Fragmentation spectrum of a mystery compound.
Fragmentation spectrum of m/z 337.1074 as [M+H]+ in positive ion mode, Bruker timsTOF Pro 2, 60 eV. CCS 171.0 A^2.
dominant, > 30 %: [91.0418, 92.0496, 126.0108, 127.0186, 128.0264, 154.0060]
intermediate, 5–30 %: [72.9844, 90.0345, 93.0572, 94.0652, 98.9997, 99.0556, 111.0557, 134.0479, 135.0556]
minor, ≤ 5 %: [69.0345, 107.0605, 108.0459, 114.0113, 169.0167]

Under [M+H]+, neutral M equals 337.1074 - 1.0073 = 336.1001 Da.
Accurate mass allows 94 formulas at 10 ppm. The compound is C15H17ClN4O3 (+3.6 ppm, 9 rings plus double bonds).
Here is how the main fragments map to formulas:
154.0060 C7H5ClNO+, loss of C8H13N3O2
128.0264 C6H7ClN+, loss of C9H11N3O3
126.0108 C6H5ClN+, loss of C9H13N3O3
92.0496 C6H6N+, loss of C9H12ClN3O3
91.0418 C6H5N+, loss of C9H13ClN3O3
Bond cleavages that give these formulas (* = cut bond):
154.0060 *C(=O)Cc1ccncc1Cl
128.0264 *Cc1ccncc1Cl
126.0108 *Cc1ccncc1Cl
92.0496 *Cc1ccncc1*
On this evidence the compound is 2-(3-chloropyridin-4-yl)-N-[(3S,4S)-4-[(1-methyl-1H-pyrazol-4-yl)oxy]oxolan-3-yl]acetamide (C15H17ClN4O3), SMILES Cn1cc(OC2COCC2NC(=O)Cc2ccncc2Cl)cn1.
